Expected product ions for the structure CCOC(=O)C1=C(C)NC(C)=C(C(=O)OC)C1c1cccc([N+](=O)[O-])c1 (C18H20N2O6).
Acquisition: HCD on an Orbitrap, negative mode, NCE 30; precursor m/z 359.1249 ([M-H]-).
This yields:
m/z  Abundance %  Annotation
45.993  73  NO2-
82.006  3  C4H2O2-
92.026  63  C6H4O-
95.013  5  C5H3O2-
108.021  9  C6H4O2-
122.024  100  C6H4NO2-
140.035  8
150.056  2  C8H8NO2-
166.014  5
178.087  2  C10H12NO2-
224.071  14  C14H10NO2-
236.092  33  C12H14NO4-
268.061  2  C15H10NO4-
295.072  3  C16H11N2O4-
298.059  3  C15H10N2O5-
309.087  3  C17H13N2O4-
312.074  3  C16H12N2O5-
313.082  2  C16H13N2O5-
359.125  3  C18H19N2O6-
